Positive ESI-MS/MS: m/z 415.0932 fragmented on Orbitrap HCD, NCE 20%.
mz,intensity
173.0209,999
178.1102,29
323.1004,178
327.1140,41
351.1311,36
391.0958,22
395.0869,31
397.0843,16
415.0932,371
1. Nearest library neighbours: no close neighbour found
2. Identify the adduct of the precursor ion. [M+H]+
3. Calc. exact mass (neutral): 414.0861
4. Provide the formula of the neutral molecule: C18H17F3N2O4S
5. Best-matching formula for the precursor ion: C18H18F3N2O4S+
6. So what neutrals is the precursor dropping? O2S (sulfur dioxide) to 351.1311
7. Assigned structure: COc1ccc(N2CCCS2(=O)=O)cc1NC(=O)c1cccc(C(F)(F)F)c1
